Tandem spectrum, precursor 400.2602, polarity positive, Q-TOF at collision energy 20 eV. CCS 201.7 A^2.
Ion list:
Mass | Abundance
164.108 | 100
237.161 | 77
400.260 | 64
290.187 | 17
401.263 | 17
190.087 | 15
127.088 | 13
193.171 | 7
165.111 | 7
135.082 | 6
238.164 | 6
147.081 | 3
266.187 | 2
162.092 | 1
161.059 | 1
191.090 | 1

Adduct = [M+H]+
Formula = C23H33N3O3
Smiles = C1CN(C(=O)NC2CCN(C(=O)C3CCCCC3)CC2)CC(c2ccco2)=C1C
